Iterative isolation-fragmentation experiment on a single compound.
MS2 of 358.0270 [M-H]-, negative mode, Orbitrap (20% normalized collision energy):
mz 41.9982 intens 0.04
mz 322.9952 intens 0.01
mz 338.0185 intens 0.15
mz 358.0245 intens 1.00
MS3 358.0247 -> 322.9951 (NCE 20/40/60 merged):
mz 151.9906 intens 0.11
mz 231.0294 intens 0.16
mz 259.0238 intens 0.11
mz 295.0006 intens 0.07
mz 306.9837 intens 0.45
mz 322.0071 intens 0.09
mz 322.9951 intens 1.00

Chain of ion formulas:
C16H9ClF4NO2- -(CH4F)-> C15H5ClF3NO2-
FORMULA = C16H10ClF4NO2
CLASS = Organoheterocyclic compounds > Indoles and derivatives > Indolines
SMILES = COc1ccc(Cl)cc1C1(F)C(=O)Nc2cc(C(F)(F)F)ccc21
NAME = Flindokalner
